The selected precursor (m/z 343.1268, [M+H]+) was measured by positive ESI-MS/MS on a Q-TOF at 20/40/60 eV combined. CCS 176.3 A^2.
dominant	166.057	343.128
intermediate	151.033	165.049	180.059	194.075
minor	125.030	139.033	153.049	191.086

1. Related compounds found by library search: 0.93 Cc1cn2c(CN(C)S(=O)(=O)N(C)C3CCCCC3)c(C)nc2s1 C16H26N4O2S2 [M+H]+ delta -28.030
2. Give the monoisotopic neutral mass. 342.1184
3. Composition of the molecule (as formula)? C14H22N4O2S2
4. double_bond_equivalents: 6
5. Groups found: sulfonamide, piperidine, imidazole, thiazole
6. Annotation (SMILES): Cc1cn2c(CN(C)S(=O)(=O)N3CCCCC3)c(C)nc2s1
